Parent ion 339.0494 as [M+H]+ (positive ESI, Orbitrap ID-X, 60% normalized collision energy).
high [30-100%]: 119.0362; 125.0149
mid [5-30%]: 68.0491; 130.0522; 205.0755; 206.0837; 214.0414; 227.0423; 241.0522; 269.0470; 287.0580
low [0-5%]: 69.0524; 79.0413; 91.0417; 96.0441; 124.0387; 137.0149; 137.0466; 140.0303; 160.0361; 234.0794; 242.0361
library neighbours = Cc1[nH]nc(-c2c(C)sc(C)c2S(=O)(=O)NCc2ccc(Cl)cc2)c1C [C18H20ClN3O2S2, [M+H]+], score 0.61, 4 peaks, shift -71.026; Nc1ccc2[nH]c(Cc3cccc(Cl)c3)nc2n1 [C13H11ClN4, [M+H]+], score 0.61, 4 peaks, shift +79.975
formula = C16H10ClF3N2O
smiles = C(c1ccc(Cl)cc1)c1nc(C(=O)C(F)(F)F)c2ccccn12
